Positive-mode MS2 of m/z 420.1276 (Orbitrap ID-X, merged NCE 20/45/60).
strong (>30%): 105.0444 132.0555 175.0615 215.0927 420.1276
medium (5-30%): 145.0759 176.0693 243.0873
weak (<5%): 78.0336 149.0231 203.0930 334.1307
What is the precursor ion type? [M+H]+. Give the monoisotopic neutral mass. 419.1205. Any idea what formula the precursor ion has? C19H17F3N5O3+. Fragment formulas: 243.0873 C12H11N4O2+, 215.0927 C11H11N4O+, 176.0693 C8H8N4O+, 175.0615 C8H7N4O+. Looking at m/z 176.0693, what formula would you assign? C8H8N4O+. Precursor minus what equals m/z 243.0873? C7H6F3NO. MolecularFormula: C19H16F3N5O3. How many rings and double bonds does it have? 13. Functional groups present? amide; benzene ring; pyridine; trifluoromethyl. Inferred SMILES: O=C(Cn1nc(-c2cccnc2)n(C2CC2)c1=O)Nc1ccc(OC(F)(F)F)cc1.
